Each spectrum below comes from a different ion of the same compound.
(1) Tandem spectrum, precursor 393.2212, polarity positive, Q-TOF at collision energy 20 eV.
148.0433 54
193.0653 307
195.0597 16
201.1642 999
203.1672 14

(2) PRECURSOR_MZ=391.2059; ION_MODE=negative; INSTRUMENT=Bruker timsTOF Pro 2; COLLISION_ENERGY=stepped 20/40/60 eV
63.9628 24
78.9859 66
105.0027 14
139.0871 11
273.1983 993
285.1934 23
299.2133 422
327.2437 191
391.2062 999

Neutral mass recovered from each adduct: 392.2139 from 393.2212 as [M+H]+, 392.2132 from 391.2059 as [M-H]-.
Formula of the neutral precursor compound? C21H32N2O3S. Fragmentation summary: from the [M+H]+ precursor, 201.1642 C15H21+; 148.0433 C5H10NO2S+. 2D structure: CC(C)(C)c1ccc(C2(NC(=O)CN3CCS(=O)(=O)CC3)CCCC2)cc1.
